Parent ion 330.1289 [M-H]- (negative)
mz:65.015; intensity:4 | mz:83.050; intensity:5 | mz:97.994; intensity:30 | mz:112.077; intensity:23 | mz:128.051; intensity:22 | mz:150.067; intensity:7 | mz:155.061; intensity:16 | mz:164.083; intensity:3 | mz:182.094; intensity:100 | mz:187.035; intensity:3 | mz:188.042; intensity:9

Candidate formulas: C12H24F3N3S2 (-0.6 ppm), C17H21N3O2S (+2.2 ppm), C13H27ClFNO3S (-6.8 ppm), C13H25Cl2F2N3 (-9.6 ppm); 54 CHNOPSFCl formulas within 10 ppm
So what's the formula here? C17H21N3O2S
What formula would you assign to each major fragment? 188.042 C10H8N2S-; 112.077 C6H10NO-; 97.994 C3H2N2S-; 83.050 C5H7O-; 65.015 C3HN2-
How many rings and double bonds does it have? 9
Any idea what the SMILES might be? O=C(Nc1ncc(Cc2ccccc2)s1)N1CCCC(CO)C1
Instrument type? Bruker timsTOF Pro 2
Which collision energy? 60 eV
Collision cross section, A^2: 186.1
